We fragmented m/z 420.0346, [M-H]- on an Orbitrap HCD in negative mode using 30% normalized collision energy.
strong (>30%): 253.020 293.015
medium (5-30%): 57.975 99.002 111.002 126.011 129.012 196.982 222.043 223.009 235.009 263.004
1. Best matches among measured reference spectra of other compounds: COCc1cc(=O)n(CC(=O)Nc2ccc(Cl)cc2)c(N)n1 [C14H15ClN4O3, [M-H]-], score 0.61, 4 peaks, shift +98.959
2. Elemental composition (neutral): C19H17Cl2N3O2S
3. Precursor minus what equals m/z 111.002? C15H13Cl2NO2
4. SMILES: O=C(CSc1ncc(CO)n1Cc1ccc(Cl)cc1)Nc1cccc(Cl)c1
